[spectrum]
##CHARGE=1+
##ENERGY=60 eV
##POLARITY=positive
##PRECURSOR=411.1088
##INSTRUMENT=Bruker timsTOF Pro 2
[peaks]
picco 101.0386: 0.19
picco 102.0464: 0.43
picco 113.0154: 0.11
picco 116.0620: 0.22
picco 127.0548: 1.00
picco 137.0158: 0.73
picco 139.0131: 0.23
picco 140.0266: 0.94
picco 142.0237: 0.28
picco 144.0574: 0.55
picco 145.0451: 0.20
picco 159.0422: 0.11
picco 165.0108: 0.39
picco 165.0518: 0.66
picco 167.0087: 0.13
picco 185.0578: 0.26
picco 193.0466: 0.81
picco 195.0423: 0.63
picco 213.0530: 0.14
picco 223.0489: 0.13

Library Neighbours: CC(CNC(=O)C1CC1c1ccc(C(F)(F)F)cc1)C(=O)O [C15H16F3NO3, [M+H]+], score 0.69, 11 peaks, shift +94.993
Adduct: [M+H]+
Candidate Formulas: C19H19FO9 (+0.5 ppm), C20H18ClF3N2O2 (+1.5 ppm), C24H12F2N4O (+8.8 ppm); 225 CHNOPSFCl formulas within 10 ppm
Formula: C20H18ClF3N2O2
Precursor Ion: C20H19ClF3N2O2+
Fragments: 140.0266 C7H7ClN+; 127.0548 C10H7+; 102.0464 C8H6+
Smiles: NC(=O)CC(NC(=O)C1CC1c1ccc(C(F)(F)F)cc1)c1cccc(Cl)c1
